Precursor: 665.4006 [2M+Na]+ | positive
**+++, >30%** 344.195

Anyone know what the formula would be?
C17H27N3O3
Which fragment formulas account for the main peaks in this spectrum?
344.195 C17H27N3NaO3+
MS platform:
Bruker timsTOF Pro 2
Which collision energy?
40 eV
CCS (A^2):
258.1
